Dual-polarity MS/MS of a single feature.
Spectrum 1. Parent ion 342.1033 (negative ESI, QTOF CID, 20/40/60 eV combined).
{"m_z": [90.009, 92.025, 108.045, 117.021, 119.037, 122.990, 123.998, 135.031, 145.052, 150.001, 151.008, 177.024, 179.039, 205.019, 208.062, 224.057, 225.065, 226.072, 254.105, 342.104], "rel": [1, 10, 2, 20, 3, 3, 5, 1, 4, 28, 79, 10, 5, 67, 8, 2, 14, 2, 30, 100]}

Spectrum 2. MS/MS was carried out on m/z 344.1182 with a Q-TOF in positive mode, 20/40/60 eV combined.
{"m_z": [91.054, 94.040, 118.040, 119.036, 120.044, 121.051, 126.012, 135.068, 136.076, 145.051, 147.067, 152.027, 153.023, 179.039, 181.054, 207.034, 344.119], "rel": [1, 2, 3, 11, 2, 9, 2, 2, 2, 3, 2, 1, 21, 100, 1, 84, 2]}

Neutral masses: 343.1106 from 342.1033 as [M-H]-, 343.1109 from 344.1182 as [M+H]+.
formula	C16H17N5O2S
fragments	from the [M+H]+ precursor, 207.034 C8H7N4OS+, 179.039 C7H7N4S+, 153.023 C5H5N4S+, 121.051 C5H5N4+, 119.036 C5H3N4+
smiles	CCOc1ccccc1NC(=O)C(C)Sc1ncnc2[nH]cnc12
name	N-(2-ethoxyphenyl)-2-(9H-purin-6-ylsulfanyl)propanamide
